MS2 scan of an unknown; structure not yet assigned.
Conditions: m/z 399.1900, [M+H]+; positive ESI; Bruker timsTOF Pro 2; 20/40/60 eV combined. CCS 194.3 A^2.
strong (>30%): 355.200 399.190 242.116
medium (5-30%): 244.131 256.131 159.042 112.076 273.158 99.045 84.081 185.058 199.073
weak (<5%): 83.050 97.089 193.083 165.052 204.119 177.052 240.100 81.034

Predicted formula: C20H25F3N2O3. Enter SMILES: CN1CCCC(CNC(=O)C2(C(=O)O)CCC2)C1c1ccc(C(F)(F)F)cc1.
